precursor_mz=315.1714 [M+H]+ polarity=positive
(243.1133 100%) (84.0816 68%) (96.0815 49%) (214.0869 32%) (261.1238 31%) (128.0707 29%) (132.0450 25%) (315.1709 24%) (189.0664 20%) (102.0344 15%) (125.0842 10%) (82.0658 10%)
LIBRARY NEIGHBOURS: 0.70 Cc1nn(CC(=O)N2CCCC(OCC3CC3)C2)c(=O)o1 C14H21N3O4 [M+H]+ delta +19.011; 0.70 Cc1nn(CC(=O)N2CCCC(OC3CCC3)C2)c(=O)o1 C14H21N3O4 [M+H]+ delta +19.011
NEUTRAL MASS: 314.1630
FORMULA: C18H22N2O3
SMILES: C(Oc1ccccc1C#N)C(=O)N1CCCC(OCC2CC2)C1
INSTRUMENT: Bruker timsTOF Pro 2
COLLISION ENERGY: 20/40/60 eV combined
CCS: 174.0
